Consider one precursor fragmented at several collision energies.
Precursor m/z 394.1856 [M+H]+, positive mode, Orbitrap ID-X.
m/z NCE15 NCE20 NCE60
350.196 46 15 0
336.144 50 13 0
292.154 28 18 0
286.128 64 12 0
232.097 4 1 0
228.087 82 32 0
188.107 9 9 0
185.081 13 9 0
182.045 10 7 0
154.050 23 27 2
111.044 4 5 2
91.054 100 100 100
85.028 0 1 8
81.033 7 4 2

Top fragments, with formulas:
350.196 C19H28NO5+; 336.144 C17H22NO6+; 292.154 C16H22NO4+; 286.128 C13H20NO6+; 228.087 C10H14NO5+; 185.081 C9H13O4+; 182.045 C8H8NO4+; 154.050 C7H8NO3+
What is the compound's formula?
C20H27NO7
Predicted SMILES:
CCOC(=O)COC1CC(NC(=O)OCc2ccccc2)C2OC(C)(C)OC12
